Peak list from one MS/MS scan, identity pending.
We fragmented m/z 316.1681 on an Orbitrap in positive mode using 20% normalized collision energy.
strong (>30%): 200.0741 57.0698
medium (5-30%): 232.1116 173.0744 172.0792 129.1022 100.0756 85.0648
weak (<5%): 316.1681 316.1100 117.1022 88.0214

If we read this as [M+H]+, the neutral should be 316.1681 - 1.0073 = 315.1608 Da.
The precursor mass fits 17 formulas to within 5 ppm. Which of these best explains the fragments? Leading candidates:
C8H26N7O2PS +0.6 ppm, 97%
C14H25N3O3S -2.7 ppm, 100%
C12H19F2N7O -3.5 ppm, 84%
Fragment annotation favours C14H25N3O3S, with a -2.7 ppm error and RDBE of 4.
Given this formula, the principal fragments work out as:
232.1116 C9H18N3O2S+, loss of C5H8O
200.0741 C9H14NO2S+, loss of C5H12N2O
173.0744 C7H13N2OS+, loss of C7H13NO2
172.0792 C8H14NOS+, loss of C6H12N2O2
129.1022 C6H13N2O+, loss of C8H13NO2S
117.1022 C5H13N2O+, loss of C9H13NO2S
100.0756 C5H10NO+, loss of C9H16N2O2S
85.0648 C5H9O+, loss of C9H17N3O2S
57.0698 C4H9+, loss of C10H17N3O3S; butyl cation
Fragment-to-structure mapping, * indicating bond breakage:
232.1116 *N1CSCC1C(=O)NCCCNC(C)=O
200.0741 *C(=O)C1CSCN1C(=O)C(C)(C)C
173.0744 *CCCNC(=O)C1CSCN1*
172.0792 *C1CSCN1C(=O)C(C)(C)C
Spectrum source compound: CC(=O)NCCCNC(=O)C1CSCN1C(=O)C(C)(C)C, C14H25N3O3S.
